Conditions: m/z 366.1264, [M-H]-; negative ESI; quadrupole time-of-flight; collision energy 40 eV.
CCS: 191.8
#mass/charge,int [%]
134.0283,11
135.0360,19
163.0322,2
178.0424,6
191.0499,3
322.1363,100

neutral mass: 367.1332
precursor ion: C20H17FN3O3-
fragments: 322.1363 C19H17FN3O-; 135.0360 C7H4FN2-; 134.0283 C7H3FN2-
neutral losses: CO2 (carbon dioxide) to 322.1363
formula: C20H18FN3O3
rdbe: 13
groups: carboxylic acid, amide, benzene ring, piperidine, imidazole, aryl fluoride
smiles: C1CC(C(=O)O)(c2ccccc2)CCN1C(=O)c1cc(F)cc2[nH]cnc12
